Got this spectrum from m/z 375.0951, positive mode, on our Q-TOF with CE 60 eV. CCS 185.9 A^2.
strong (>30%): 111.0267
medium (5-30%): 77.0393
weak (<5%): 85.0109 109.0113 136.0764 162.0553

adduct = [M+H]+
formula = C17H18N4O2S2
name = N-(3-methoxyphenyl)-2-({4-[2-(thiophen-2-yl)ethyl]-4H-1,2,4-triazol-3-yl}sulfanyl)acetamide
smiles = COc1cccc(NC(=O)CSc2nncn2CCc2cccs2)c1
